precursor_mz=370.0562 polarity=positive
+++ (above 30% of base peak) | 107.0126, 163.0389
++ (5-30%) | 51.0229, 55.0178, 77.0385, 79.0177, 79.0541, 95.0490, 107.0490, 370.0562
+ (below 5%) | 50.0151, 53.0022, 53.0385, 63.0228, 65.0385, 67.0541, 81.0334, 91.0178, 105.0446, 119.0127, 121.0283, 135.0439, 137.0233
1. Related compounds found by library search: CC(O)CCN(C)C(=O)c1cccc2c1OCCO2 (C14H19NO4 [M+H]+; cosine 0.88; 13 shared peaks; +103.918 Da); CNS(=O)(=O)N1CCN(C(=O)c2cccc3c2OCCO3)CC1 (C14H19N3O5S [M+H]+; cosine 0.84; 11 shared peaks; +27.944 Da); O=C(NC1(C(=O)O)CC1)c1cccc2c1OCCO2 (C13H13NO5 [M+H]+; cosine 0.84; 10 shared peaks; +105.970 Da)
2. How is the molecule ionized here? [M+H-H2O]+
3. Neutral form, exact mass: 387.0599
4. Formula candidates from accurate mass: C9H21ClF2N3O5PS (-0.3 ppm), C19H17NO4S2 (-1.1 ppm), C9H20Cl2FN3O8 (-4.3 ppm), C8H18F4N5O2PS2 (+5.0 ppm); 92 CHNOPSFCl formulas within 5 ppm
5. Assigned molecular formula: C19H17NO4S2
6. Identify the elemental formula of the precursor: C19H16NO3S2+
7. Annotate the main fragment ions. 163.0389 C9H7O3+; 107.0126 C6H3O2+; 79.0541 C6H7+
8. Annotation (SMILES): O=C(NCC(O)(c1ccsc1)c1cccs1)c1cccc2c1OCCO2
9. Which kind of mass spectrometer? Orbitrap ID-X, MSn scans merged into one pseudo-MS2
10. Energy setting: NCE 20/30/40/60 merged
